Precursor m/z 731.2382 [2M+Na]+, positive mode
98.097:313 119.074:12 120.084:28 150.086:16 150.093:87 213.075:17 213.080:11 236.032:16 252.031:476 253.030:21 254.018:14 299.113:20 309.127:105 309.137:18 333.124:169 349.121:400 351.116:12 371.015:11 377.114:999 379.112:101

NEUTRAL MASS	354.1249
FORMULA	C16H22N2O5S
FRAGMENTS	377.114 C16H22N2NaO5S+, 333.124 C15H22N2NaO3S+, 150.093 C9H12NO+, 98.097 C6H12N+
SMILES	CCC1(C(=O)O)CCCN1S(=O)(=O)c1ccc(C)c(NC(C)=O)c1
INSTRUMENT	Bruker timsTOF Pro 2
COLLISION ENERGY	60 eV
CCS	253.6
